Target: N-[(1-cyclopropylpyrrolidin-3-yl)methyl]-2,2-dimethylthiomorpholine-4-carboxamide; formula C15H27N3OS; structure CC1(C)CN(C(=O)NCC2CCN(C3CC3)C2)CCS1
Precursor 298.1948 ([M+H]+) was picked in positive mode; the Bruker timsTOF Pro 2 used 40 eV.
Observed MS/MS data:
Major [30-100%]: [167.1189 [C9H15N2O+]]
Moderate [5-30%]: [87.0268 [C4H7S+]	115.0585 [C6H11S+]	122.0973 [C8H12N+]	125.0717 [C6H9N2O+]]
Minor [0-5%]: [82.0660 [C5H8N+]	124.1128 [C8H14N+]	132.0848 [C6H14NS+]]
CCS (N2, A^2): 171.2
